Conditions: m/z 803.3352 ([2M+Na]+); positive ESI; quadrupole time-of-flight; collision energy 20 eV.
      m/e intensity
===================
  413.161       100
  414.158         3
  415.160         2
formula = C19H26N4O3S
